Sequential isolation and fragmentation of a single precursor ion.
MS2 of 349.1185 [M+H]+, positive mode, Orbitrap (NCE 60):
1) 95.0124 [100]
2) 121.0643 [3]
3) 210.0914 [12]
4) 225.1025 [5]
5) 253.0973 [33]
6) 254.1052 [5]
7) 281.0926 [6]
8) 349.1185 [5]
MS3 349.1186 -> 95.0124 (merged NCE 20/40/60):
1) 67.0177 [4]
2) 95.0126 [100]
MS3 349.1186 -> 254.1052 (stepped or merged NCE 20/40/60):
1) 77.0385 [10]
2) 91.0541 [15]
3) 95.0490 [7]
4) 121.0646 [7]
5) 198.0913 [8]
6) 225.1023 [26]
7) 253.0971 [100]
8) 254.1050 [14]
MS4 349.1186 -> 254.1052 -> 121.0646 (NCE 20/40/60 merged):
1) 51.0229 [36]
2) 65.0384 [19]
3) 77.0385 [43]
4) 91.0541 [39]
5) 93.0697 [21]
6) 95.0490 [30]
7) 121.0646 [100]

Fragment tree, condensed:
C20H17N2O4+ -(C15H14N2O2)-> C5H3O2+
C20H17N2O4+ -(C5H3O2)-> C15H14N2O2+
formula: C20H16N2O4
smiles: Cc1cc(C)c2oc(-c3cc(NC(=O)c4ccco4)ccc3O)nc2c1
